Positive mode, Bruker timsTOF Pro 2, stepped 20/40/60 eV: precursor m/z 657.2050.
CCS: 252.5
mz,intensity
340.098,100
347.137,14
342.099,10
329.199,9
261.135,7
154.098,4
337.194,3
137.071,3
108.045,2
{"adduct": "[2M+Na]+", "formula": "C17H19NO3S", "fragments": "340.098 C17H19NNaO3S+", "smiles": "c1cccc(C(CC)(CNC(=O)c2ccc(C)s2)C(=O)O)c1"}
